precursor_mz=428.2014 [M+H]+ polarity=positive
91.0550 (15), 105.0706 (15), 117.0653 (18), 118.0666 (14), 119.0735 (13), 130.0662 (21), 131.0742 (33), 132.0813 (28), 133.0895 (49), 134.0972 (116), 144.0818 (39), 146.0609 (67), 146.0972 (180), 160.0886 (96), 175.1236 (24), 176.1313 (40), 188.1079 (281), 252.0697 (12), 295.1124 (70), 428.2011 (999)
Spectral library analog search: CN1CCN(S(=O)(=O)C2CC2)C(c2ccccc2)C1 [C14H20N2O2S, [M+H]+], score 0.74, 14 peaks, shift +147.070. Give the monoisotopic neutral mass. 427.1930. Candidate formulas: C23H29N3O3S (+2.7 ppm), C23H32ClF2NS (+6.8 ppm), C23H24F3N5 (-10.0 ppm); 121 CHNOPSFCl formulas within 10 ppm. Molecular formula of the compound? C23H29N3O3S. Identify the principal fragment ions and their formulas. 188.1079 C12H14NO+; 176.1313 C11H16N2+; 146.0972 C10H12N+; 146.0609 C9H8NO+; 144.0818 C10H10N+; 134.0972 C9H12N+; 133.0895 C9H11N+; 131.0742 C9H9N+. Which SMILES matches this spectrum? CC(=O)N1CCC(C)c2ccc(S(=O)(=O)N3CCN(C)CC3c3ccccc3)cc21. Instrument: Bruker timsTOF Pro 2. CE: stepped 20/40/60 eV. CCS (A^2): 199.8.
